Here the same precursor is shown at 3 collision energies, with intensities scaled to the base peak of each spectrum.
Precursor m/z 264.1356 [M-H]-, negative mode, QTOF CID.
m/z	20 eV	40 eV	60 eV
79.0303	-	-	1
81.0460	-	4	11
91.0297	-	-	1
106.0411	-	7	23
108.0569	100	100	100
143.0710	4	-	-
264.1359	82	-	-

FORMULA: C13H19N3O3
SMILES: Cc1cnc(NCC(C(=O)O)C2CCOCC2)nc1
